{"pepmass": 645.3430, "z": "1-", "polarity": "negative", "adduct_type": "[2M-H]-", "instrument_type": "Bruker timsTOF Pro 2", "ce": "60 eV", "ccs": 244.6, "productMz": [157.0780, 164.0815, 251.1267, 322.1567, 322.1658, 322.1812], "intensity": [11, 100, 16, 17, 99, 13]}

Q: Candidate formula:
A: C18H21N5O
Q: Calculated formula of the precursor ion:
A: C36H41N10O2-
Q: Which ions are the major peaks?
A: 322.1658 C18H20N5O-, 164.0815 C8H10N3O-, 157.0780 C10H9N2-
Q: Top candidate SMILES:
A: c1ccc2[nH]c(CCCNc3ccc(C(=O)NCC)cn3)nc2c1
